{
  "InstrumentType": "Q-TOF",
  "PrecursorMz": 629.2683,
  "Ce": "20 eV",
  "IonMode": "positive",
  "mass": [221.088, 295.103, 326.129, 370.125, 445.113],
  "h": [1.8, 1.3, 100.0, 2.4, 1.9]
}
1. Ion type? [2M+Na]+
2. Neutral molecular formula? C13H19F2N3O3
